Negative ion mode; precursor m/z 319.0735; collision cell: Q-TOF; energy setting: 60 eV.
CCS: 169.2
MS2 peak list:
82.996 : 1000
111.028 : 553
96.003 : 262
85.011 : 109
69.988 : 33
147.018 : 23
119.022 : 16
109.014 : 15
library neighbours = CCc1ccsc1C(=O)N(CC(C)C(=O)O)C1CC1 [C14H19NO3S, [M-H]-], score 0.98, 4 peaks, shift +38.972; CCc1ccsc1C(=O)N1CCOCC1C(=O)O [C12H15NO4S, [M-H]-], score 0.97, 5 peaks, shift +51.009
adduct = [M-H]-
formula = C13H15F3N2O2S
precursor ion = C13H14F3N2O2S-
fragments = 111.028 C6H7S-, 82.996 C4H3S-
groups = amide, lactam, thiophene, trifluoromethyl
smiles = C1CN(CC(F)(F)F)C(=O)C1NC(=O)c1sccc1CC
name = 3-ethyl-N-[2-oxo-1-(2,2,2-trifluoroethyl)pyrrolidin-3-yl]thiophene-2-carboxamide
